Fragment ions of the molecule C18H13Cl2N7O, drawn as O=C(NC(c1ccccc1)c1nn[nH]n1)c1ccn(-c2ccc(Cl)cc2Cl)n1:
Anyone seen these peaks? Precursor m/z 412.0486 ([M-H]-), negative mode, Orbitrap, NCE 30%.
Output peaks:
412.0489 16
253.9896 25
210.9837 100
175.0072 11
42.0096 19
41.9984 18
